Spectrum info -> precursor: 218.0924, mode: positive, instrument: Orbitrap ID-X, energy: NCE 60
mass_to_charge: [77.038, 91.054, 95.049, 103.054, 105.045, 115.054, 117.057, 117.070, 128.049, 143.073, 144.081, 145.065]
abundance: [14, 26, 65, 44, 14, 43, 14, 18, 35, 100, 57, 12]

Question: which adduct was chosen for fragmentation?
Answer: [M+H]+
Question: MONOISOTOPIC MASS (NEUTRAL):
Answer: 217.0851
Question: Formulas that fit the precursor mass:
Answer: C11H11N3O2 (0.0 ppm), C8H15ClF3N (+2.8 ppm), C6H12ClN7 (+3.9 ppm), C6H14F3N3S (-4.3 ppm)
Question: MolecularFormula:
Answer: C11H11N3O2
Question: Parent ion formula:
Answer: C11H12N3O2+
Question: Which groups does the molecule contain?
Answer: carboxylic acid, benzene ring
Question: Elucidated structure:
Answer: Cc1c(CC(=O)O)nnn1-c1ccccc1
Question: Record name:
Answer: 2-(5-methyl-1-phenyl-1H-1,2,3-triazol-4-yl)acetic acid
